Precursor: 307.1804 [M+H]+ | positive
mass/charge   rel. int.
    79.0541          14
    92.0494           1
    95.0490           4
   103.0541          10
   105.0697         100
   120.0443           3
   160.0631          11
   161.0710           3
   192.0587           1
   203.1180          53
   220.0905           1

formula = C20H22N2O
smiles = CCCCc1nc2ccccc2c(=O)n1CCc1ccccc1
instrument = Orbitrap ID-X
collision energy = 60% (normalized)
